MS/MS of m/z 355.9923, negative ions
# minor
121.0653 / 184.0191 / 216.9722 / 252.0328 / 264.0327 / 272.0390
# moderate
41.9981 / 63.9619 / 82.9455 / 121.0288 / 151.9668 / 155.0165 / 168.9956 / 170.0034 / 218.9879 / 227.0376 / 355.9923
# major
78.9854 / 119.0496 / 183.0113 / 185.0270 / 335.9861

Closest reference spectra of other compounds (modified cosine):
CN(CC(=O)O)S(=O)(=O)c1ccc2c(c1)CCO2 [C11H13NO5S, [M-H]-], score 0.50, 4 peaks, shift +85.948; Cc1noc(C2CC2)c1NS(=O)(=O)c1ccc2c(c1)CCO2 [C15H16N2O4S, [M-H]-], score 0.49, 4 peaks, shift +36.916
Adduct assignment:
[M-H]-
Possible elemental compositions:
C10H12FNO8S2 (+2.1 ppm), C12H14Cl2FNO4S (-2.5 ppm), C9H8ClN9OS2 (+3.9 ppm); 70 CHNOPSFCl formulas within 5 ppm
Which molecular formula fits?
C12H14Cl2FNO4S
Which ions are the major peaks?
335.9861 C12H12Cl2NO4S-, 185.0270 C8H9O3S-, 183.0113 C8H7O3S-, 168.9956 C7H5O3S-, 151.9668 C4H4Cl2NO-, 82.9455 CHCl2-, 78.9854 CH3O2S-, 63.9619 O2S-
Losses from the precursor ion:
FH (hydrogen fluoride) to 335.9861
What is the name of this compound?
Florfenicol
Structure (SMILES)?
CS(=O)(=O)c1ccc(C(O)C(CF)NC(=O)C(Cl)Cl)cc1
Which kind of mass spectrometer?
Orbitrap ID-X
Collision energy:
NCE 15/20/60 merged
